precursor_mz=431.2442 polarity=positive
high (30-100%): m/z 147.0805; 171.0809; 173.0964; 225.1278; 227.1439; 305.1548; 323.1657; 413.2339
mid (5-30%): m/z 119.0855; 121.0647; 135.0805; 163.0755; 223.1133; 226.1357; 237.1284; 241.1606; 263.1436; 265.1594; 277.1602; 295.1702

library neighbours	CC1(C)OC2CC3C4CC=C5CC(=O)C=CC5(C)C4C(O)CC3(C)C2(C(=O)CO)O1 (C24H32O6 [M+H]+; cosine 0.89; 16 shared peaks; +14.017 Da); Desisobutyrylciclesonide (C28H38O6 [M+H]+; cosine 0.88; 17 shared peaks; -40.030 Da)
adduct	[M+H]+
candidate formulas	C19H30N10S (-1.5 ppm), C25H34O6 (+3.2 ppm), C16H31FN10OS (-4.1 ppm), C15H32F2N6O6 (+4.1 ppm), C19H35FN6S2 (+4.8 ppm); 53 CHNOPSFCl formulas within 5 ppm
formula	C25H34O6
precursor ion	C25H35O6+
class	Lipids and lipid-like molecules > Steroids and steroid derivatives > Hydroxysteroids
groups	ketone; alcohol; steroid-type tetracycle
name	budesonide
smiles	CCCC1OC2CC3C4CCC5=CC(=O)C=CC5(C)C4C(O)CC3(C)C2(C(=O)CO)O1
instrument	Orbitrap ID-X
collision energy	NCE 20%
